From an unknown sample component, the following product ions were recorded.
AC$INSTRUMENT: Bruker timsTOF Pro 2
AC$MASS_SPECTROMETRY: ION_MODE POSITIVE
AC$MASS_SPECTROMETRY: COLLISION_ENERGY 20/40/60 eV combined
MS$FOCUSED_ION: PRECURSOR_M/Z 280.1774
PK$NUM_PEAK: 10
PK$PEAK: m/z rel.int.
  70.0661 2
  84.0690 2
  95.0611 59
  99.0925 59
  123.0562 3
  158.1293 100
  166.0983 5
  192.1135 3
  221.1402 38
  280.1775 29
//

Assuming [M+H]+, what neutral mass results? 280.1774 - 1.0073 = 279.1701 Da.
Q: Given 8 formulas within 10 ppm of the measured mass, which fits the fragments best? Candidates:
C10H22FN5O3 -1.9 ppm, 99%
C13H21N5O2 +2.1 ppm, 100%
C11H26N3O3P -3.8 ppm, 75%
C8H22ClN9 +5.2 ppm, 78%
Fragment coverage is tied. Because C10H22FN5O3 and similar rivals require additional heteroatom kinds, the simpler C13H21N5O2 is chosen (+2.1 ppm; RDBE 6).
Top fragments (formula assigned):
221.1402 C11H17N4O+, loss of C2H5NO
192.1135 C10H14N3O+, loss of C3H8N2O
166.0983 C8H12N3O+, loss of C5H10N2O
158.1293 C7H16N3O+, loss of C6H6N2O
123.0562 C6H7N2O+, loss of C7H15N3O
99.0925 C5H11N2+, loss of C8H11N3O2
95.0611 C5H7N2+, loss of C8H15N3O2
It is N-methyl-2-{4-[2-(1-methyl-1H-pyrazol-4-yl)acetyl]piperazin-1-yl}acetamide, C13H21N5O2; SMILES string CNC(=O)CN1CCN(C(=O)Cc2cnn(C)c2)CC1.
